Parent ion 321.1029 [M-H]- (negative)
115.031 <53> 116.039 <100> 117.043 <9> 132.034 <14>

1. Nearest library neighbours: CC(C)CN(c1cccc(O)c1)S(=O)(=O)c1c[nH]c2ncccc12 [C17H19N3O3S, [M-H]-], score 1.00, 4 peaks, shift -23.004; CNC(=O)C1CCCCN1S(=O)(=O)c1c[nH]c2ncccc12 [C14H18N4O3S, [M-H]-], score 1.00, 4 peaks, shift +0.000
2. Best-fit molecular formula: C14H18N4O3S
3. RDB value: 8
4. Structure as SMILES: CN1CCN(S(=O)(=O)c2c[nH]c3ncccc23)C(C)(C)C1=O
5. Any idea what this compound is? 1,3,3-trimethyl-4-{1H-pyrrolo[2,3-b]pyridine-3-sulfonyl}piperazin-2-one
6. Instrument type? Bruker timsTOF Pro 2
7. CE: 60 eV
8. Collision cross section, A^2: 170.7
